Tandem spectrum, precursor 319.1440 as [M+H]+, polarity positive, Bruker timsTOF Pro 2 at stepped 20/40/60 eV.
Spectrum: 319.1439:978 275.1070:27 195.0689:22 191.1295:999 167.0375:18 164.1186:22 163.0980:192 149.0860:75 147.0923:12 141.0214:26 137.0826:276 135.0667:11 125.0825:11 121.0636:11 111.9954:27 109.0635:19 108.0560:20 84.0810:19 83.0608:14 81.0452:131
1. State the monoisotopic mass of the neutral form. 318.1360
2. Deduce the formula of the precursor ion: C15H20ClN6+
3. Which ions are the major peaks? 191.1295 C10H15N4+; 163.0980 C8H11N4+; 137.0826 C6H9N4+; 81.0452 C4H5N2+
4. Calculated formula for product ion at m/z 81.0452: C4H5N2+
5. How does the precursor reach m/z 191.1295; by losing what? C5H5ClN2
6. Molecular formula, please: C15H19ClN6
7. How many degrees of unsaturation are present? 9
8. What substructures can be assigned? aniline nitrogen; pyridine; pyrrolidine; pyrimidine; aryl chloride
9. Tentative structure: c1nc(NC)cc(N2CCCC2CNc2ccc(Cl)cn2)n1
